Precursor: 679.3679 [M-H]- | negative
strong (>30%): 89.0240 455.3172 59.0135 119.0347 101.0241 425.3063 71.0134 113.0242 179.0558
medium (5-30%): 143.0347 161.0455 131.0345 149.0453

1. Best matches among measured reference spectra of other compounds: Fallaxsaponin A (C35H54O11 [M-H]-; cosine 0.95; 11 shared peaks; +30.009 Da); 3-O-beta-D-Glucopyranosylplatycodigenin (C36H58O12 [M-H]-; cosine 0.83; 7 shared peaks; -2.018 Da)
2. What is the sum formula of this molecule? C36H56O12
3. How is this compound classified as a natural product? Terpenoids; Triterpenoids; Oleanane triterpenoids
4. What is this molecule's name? Tenuifolin
5. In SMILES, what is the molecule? CC1(C)CCC2(C(=O)O)CCC3(CO)C(=CCC4C5(C)CC(O)C(OC6OC(CO)C(O)C(O)C6O)C(C)(C(=O)O)C5CCC43C)C2C1
6. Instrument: Orbitrap ID-X
7. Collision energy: NCE 30
